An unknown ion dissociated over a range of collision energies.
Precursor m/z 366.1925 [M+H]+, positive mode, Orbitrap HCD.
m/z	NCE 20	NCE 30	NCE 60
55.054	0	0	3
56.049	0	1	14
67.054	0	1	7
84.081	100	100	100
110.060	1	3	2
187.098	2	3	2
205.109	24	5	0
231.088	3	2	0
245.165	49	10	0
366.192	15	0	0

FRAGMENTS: 245.165 C15H21N2O+, 205.109 C10H13N4O+, 84.081 C5H10N+, 56.049 C3H6N+
FORMULA: C20H23N5O2
SMILES: N#Cc1nccnc1OC1CCCN(C(=O)NCCCc2ccccc2)C1
